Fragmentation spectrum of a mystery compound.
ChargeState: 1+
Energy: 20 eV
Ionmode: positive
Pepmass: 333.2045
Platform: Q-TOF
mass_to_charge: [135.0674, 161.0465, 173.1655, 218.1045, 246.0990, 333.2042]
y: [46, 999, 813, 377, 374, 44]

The [M+H]+ assignment implies a neutral mass of 333.2045 - 1.0073 = 332.1972 Da.
Of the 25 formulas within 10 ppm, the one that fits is C16H24N6O2 (+3.5 ppm, RDBE 8).
Taking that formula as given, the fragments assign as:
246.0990 C11H12N5O2+, loss of C5H13N
218.1045 C10H12N5O+, loss of C6H13NO
173.1655 C9H21N2O+, loss of C7H4N4O
161.0465 C7H5N4O+, loss of C9H20N2O
135.0674 C6H7N4+, loss of C10H18N2O2
Possible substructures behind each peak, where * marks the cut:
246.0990 *C(=O)C(C)(C)NC(=O)Nc1nc2ccccn2n1
218.1045 *C(C)(C)NC(=O)Nc1nc2ccccn2n1
173.1655 *NC(C)(C)C(=O)NCC(C)(C)C
161.0465 *C(=O)Nc1nc2ccccn2n1
Everything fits CC(C)(C)CNC(=O)C(C)(C)NC(=O)Nc1nc2ccccn2n1, a C16H24N6O2 molecule.
